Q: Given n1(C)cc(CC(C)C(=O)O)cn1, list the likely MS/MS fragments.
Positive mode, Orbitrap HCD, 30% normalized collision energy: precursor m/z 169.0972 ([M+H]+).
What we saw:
strong (>30%): 95.060 [C5H7N2+]
medium (5-30%): 169.097 [C8H13N2O2+] 123.091 [C7H11N2+] 83.060 [C4H7N2+]
weak (<5%): 109.076 [C6H9N2+] 69.033 [C4H5O+]
